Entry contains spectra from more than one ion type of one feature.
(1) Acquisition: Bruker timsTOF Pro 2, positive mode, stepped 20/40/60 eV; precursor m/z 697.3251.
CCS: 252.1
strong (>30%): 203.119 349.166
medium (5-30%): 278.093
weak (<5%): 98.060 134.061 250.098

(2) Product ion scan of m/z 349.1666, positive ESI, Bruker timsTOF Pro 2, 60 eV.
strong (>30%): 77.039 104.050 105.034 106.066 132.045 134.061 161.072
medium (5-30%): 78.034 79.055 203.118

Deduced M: 348.1589 from 697.3251 as [2M+H]+, 348.1593 from 349.1666 as [M+H]+.
1. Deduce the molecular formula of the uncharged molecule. C20H20N4O2
2. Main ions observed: from the [2M+H]+ precursor, 349.166 C20H21N4O2+; 278.093 C16H12N3O2+; 250.098 C15H12N3O+; 203.119 C12H15N2O+
3. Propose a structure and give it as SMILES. O=C(c1cccc(NCc2noc(-c3ccccc3)n2)c1)N1CCCC1
